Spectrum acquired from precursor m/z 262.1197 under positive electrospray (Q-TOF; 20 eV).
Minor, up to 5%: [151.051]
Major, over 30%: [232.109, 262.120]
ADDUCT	[M+H]+
CANDIDATE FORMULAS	C8H18F3N3OS (+0.6 ppm), C13H15N3O3 (+4.1 ppm), C11H12FN7 (-5.4 ppm), C10H19ClF3NO (+6.5 ppm); 16 CHNOPSFCl formulas within 10 ppm
FORMULA	C13H15N3O3
PRECURSOR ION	C13H16N3O3+
FRAGMENTS	232.109 C12H14N3O2+; 151.051 C7H7N2O2+
NEUTRAL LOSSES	CH2O (formaldehyde) to 232.109
GROUPS	methoxy, pyridine
SMILES	CCC1(c2nc(-c3ccncc3OC)no2)COC1
NAME	4-[5-(3-ethyloxetan-3-yl)-1,2,4-oxadiazol-3-yl]-3-methoxypyridine
